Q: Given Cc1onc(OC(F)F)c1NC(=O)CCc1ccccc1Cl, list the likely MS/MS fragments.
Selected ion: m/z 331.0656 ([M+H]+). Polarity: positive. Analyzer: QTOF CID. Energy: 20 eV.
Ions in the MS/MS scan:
103.0540 22
125.0347 383
139.0312 999
145.0409 126
167.0259 224
311.0592 851
331.0658 109
CCS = 165.1
